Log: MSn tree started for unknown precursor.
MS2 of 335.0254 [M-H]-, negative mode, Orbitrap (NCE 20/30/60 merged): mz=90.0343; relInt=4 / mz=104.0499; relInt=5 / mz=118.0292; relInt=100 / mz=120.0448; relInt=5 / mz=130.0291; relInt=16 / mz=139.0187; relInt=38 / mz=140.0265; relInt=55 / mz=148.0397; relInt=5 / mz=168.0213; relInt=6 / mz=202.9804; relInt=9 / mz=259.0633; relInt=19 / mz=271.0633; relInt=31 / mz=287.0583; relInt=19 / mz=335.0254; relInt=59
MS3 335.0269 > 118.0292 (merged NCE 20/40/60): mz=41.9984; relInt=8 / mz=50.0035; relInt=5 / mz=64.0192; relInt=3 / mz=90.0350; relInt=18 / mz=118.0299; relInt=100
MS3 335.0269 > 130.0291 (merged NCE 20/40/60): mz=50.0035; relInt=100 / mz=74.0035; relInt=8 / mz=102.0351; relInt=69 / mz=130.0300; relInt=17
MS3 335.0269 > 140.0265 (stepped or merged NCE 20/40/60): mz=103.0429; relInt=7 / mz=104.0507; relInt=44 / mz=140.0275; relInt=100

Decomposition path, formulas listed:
C15H12ClN2O3S- -(C8H8ClNO2S)-> C7H4NO-
C15H12ClN2O3S- -(C7H8ClNO2S)-> C8H4NO-
C15H12ClN2O3S- -(C8H5NO3S)-> C7H7ClN-
Q: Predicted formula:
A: C15H13ClN2O3S
Q: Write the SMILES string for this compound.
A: Cc1ccc(NS(=O)(=O)Cc2noc3ccccc23)c(Cl)c1
